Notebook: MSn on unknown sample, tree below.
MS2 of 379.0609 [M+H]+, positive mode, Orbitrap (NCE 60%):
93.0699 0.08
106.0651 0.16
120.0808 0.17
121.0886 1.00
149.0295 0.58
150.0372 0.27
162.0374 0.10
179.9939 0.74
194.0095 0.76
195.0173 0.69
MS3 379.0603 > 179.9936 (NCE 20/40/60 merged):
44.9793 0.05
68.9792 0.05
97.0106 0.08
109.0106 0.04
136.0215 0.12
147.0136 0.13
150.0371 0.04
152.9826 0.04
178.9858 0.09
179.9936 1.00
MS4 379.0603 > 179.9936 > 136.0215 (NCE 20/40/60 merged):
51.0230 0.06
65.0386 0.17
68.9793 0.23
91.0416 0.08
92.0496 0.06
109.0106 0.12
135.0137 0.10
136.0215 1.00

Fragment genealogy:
C17H19N2O2S3+ -(C9H13NO2S)-> C8H6NS2+ -(CS)-> C7H6NS+
FORMULA	C17H18N2O2S3
SMILES	Cc1cc(C)cc(NS(=O)(=O)c2cc(-c3nc(C)cs3)sc2C)c1
